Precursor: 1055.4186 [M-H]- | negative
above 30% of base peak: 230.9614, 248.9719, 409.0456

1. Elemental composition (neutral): C52H74Cl2O18
2. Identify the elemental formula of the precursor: C52H73Cl2O18-
3. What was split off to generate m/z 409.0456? C36H54O10
4. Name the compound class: Phenylpropanoids and polyketides > Macrolides and analogues
5. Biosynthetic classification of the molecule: Polyketides; Macrolides
6. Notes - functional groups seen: ester, lactone, phenol, alcohol, methoxy, benzene ring, aryl chloride
7. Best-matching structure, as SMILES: CCc1c(Cl)c(O)c(Cl)c(O)c1C(=O)OC1C(C)OC(OCC2=CC=CCC(O)C(C)=CC(CC)C(OC3OC(C)(C)C(OC(=O)C(C)C)C(O)C3O)C(C)=CC(C)=CCC(C(C)O)OC2=O)C(OC)C1O
8. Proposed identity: Fidaxomicin
9. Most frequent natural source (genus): Dactylosporangium
10. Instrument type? Orbitrap ID-X
11. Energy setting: NCE 20
